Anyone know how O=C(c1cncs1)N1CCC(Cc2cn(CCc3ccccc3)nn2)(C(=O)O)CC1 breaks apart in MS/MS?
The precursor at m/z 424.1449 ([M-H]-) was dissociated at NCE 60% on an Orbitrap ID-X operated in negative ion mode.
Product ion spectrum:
HIGH (>30%): 83.991 [C3H2NS-],56.980 | MID (5-30%): 91.055 [C7H7-] | LOW (<5%): 191.093 [C9H11N4O-],41.998 [CNO-]
